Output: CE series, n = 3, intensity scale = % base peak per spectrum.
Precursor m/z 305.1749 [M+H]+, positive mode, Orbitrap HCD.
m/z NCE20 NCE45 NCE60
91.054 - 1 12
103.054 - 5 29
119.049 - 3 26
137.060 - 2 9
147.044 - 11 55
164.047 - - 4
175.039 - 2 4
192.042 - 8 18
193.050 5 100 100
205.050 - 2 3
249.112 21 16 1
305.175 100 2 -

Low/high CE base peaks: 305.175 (C18H25O4+) / 193.050 (C10H9O4+).
Question: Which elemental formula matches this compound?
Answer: C18H24O4
Question: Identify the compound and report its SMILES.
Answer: CCCCOc1ccc2c(C)cc(=O)oc2c1OCCCC
